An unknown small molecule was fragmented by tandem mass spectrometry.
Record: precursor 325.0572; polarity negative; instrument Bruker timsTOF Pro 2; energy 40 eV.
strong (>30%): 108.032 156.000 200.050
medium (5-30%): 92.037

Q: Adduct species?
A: [M-H]-
Q: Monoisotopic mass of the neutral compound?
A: 326.0660
Q: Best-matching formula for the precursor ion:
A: C10H12F3N4O3S-
Q: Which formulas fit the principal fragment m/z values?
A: 200.050 C7H10N3O2S-
Q: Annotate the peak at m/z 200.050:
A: C7H10N3O2S-
Q: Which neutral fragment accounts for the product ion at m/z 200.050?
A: C3H2F3NO
Q: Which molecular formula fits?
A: C10H13F3N4O3S
Q: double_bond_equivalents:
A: 5
Q: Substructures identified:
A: sulfonamide, urea, pyridine, trifluoromethyl
Q: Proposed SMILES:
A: O=S(=O)(c1ccc(NC(=O)NCC(F)(F)F)nc1)N(C)C
